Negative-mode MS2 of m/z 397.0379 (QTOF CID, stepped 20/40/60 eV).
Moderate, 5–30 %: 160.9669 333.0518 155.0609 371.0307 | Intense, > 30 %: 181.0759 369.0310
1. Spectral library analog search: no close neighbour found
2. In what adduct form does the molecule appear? [M-H]-
3. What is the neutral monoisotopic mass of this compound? 398.0450
4. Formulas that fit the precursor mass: C18H12Cl2N6O (+0.5 ppm), C10H16Cl2F4N6S (-4.7 ppm), C13H18Cl2FN4O3P (-6.5 ppm), C11H16F5N2O4PS (-9.2 ppm), C13H14F3N2O7P (-9.8 ppm); 246 CHNOPSFCl formulas within 10 ppm
5. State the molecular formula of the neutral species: C18H12Cl2N6O
6. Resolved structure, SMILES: Cc1c(C(=O)Nc2cc(Cl)c(Cl)cn2)nnn1-c1cccc2cnccc12
7. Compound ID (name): N-(4,5-dichloropyridin-2-yl)-1-(isoquinolin-5-yl)-5-methyl-1H-1,2,3-triazole-4-carboxamide
